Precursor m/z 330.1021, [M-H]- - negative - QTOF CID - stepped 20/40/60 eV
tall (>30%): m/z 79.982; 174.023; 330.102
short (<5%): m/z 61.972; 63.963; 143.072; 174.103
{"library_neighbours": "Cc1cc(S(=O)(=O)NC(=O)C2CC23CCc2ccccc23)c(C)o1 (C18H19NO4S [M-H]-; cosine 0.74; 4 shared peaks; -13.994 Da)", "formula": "C14H21NO6S", "fragments": "174.023 C6H8NO3S-, 79.982 H2NO2S-, 61.972 NOS-", "name": "3-(2,5-dimethylfuran-3-sulfonamido)-2-(oxan-4-yl)propanoic acid", "smiles": "C(=O)(O)C(CNS(=O)(=O)c1cc(C)oc1C)C1CCOCC1"}
